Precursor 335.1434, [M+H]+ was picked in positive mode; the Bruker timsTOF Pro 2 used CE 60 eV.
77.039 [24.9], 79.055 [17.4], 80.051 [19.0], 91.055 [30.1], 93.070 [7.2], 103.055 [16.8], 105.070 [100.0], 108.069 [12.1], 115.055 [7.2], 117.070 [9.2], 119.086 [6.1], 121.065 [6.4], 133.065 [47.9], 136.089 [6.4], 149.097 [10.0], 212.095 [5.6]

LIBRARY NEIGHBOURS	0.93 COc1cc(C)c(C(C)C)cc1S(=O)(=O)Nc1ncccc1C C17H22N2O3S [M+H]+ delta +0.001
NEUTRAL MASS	334.1351
FORMULA	C17H22N2O3S
NAME	2-methoxy-4-methyl-N-(4-methylpyridin-2-yl)-5-(propan-2-yl)benzene-1-sulfonamide
SMILES	COc1cc(C)c(C(C)C)cc1S(=O)(=O)Nc1cc(C)ccn1
